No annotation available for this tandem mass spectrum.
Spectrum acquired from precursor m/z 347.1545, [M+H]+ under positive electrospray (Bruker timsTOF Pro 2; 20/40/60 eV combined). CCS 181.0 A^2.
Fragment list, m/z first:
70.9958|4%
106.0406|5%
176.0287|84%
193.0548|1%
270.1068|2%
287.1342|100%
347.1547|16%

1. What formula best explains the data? C17H22N4O2S
2. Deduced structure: s1cc(CNC2(C(=O)OC)CCC(C)CC2)nc1-c1ncccn1
3. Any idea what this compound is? methyl 4-methyl-1-({[2-(pyrimidin-2-yl)-1,3-thiazol-4-yl]methyl}amino)cyclohexane-1-carboxylate
